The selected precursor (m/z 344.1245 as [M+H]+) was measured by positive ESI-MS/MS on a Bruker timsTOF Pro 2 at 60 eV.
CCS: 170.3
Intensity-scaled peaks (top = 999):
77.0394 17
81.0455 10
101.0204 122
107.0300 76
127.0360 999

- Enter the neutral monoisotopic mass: 343.1166
- Elemental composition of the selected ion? C15H20F2N3O2S+
- Determine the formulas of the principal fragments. 127.0360 C7H5F2+
- Which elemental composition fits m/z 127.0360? C7H5F2+
- Formula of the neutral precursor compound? C15H19F2N3O2S
- Putative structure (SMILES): CCN(Cc1ccc(F)c(F)c1)S(=O)(=O)c1cn(C(C)C)cn1
